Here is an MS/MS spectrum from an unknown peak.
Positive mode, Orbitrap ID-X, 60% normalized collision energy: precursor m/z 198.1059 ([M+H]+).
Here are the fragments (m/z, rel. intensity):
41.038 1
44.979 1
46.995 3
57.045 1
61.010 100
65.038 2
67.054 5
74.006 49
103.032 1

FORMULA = C9H15N3S
SMILES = C#CC(C)(C)N1CN=C(SC)NC1
